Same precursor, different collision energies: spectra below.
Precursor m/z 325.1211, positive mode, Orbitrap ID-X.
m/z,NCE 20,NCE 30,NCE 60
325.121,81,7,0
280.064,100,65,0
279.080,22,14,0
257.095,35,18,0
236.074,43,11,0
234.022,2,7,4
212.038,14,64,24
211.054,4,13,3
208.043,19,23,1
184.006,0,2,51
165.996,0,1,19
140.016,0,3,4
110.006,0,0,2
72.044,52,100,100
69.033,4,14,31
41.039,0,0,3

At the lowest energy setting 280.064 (C13H14NO4S+) is the base peak; at the highest, 72.044 (C3H6NO+) is.
Adduct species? [M+H]+. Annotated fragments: 280.064 C13H14NO4S+, 279.080 C13H15N2O3S+, 257.095 C11H17N2O3S+, 236.074 C12H14NO2S+, 212.038 C9H10NO3S+, 211.054 C9H11N2O2S+, 208.043 C10H10NO2S+, 72.044 C3H6NO+. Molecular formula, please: C15H20N2O4S. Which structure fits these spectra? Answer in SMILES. CCOC(=O)c1c(NC(=O)C2CC2)sc(C(=O)N(C)C)c1C.
